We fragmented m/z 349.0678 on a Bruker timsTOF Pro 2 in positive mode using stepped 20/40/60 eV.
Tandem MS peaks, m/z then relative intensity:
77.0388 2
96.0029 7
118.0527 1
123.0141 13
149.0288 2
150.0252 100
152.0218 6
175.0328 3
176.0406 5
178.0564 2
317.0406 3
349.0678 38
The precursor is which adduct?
[M+H]+
Which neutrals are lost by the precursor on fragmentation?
CH4O (methanol) to 317.0406
Candidate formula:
C16H16N2O3S2
Give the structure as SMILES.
s1c(N(CCOC)S(=O)(=O)c2ccccc2)nc2ccccc12
